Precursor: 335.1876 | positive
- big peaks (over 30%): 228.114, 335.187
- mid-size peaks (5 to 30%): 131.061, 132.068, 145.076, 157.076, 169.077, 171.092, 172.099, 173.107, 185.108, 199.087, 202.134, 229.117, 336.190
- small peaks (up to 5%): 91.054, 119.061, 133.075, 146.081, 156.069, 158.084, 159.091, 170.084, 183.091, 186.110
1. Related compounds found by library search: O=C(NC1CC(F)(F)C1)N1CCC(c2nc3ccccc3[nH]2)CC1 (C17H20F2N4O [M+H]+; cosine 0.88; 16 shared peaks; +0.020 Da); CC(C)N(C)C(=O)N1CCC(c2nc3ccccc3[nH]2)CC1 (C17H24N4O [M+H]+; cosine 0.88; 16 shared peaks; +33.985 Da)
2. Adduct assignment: [M+H]+
3. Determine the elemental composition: C20H22N4O
4. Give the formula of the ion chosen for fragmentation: C20H23N4O+
5. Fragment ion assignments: 228.114 C13H14N3O+, 185.108 C12H13N2+, 171.092 C11H11N2+, 145.076 C9H9N2+, 131.061 C8H7N2+
6. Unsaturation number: 12
7. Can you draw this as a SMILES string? C1(c2nc3ccccc3[nH]2)CCCN(C(=O)Nc2cccc(C)c2)C1
8. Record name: 3-(1H-1,3-benzodiazol-2-yl)-N-(3-methylphenyl)piperidine-1-carboxamide
9. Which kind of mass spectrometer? Bruker timsTOF Pro 2
10. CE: stepped 20/40/60 eV
11. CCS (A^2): 184.2
